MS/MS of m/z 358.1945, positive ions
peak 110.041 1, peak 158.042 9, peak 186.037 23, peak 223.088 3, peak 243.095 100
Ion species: [M+H]+
Formula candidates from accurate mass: C18H29FNO3P (+0.9 ppm), C17H25F2N3O3 (+2.3 ppm), C16H33Cl2NO3 (+9.7 ppm); 46 CHNOPSFCl formulas within 10 ppm
Candidate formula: C17H25F2N3O3
Peak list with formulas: 243.095 C11H13F2N2O2+; 186.037 C8H6F2NO2+; 158.042 C7H6F2NO+
In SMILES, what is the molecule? CC1CN(CCN(C)C(=O)c2ccnc(OCC(F)F)c2)CC(C)O1
Instrument: Bruker timsTOF Pro 2
Collision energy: 40 eV
Collision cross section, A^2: 191.3
